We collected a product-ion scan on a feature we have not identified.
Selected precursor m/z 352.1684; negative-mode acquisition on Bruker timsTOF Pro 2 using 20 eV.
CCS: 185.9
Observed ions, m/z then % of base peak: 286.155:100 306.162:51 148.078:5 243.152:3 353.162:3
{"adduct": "[M+HCOO]-", "neutral_losses": "CH2O2 (formic acid from the adduct) to 306.162", "formula": "C16H22FN3O2", "smiles": "Cc1cc(C)cc(C(=O)NCC2CC(F)CN2CC(N)=O)c1"}
